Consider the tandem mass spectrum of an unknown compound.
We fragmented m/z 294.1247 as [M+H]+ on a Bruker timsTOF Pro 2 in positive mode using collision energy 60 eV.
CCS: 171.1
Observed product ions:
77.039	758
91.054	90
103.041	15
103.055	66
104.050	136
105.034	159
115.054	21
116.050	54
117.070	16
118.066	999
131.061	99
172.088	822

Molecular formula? C17H15N3O2. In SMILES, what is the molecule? Cn1c(COC(=O)c2ccccc2)nnc1-c1ccccc1. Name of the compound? (4-methyl-5-phenyl-4H-1,2,4-triazol-3-yl)methyl benzoate.
